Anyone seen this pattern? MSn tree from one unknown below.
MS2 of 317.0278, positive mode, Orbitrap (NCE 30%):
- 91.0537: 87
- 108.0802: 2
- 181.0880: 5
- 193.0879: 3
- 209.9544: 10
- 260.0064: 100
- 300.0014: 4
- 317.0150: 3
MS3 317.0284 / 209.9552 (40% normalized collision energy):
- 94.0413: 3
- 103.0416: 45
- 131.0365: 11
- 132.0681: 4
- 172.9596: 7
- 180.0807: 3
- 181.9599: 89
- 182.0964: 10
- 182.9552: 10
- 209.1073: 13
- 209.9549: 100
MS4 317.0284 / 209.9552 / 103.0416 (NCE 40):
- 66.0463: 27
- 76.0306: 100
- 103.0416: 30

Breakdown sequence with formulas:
C15H14BrN2O+, minus C7H9N gives C8H5BrNO+, minus CBrO gives C7H5N+
{"adduct": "[M+H]+", "formula": "C15H13BrN2O", "smiles": "N1C(=O)CNC(c2ccccc2)c2cc(Br)ccc21"}
